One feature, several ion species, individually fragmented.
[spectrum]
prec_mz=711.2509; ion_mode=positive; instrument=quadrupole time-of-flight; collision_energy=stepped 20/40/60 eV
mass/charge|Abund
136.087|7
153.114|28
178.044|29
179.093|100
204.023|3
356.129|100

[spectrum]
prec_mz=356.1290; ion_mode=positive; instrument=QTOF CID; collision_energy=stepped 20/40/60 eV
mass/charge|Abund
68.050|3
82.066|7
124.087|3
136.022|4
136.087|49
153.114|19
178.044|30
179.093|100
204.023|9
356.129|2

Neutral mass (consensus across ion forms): 355.1218 from 711.2509 as [2M+H]+; 355.1217 from 356.1290 as [M+H]+
Provide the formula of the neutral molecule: C16H17N7OS
Fragment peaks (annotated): from the [M+H]+ precursor, 204.023 C9H6N3OS+; 179.093 C8H11N4O+; 178.044 C8H8N3S+; 153.114 C7H13N4+; 136.087 C7H10N3+
Which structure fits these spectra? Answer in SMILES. c1(-c2cccnc2)csc(NC(=O)NCc2nnc(C3CC3)n2C)n1
